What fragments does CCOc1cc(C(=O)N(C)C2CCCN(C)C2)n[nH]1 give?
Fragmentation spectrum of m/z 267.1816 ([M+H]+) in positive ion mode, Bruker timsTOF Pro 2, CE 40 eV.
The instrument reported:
111.0197[2]
98.0971[100]
96.0815[5]
70.0664[8]
CCS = 165.1
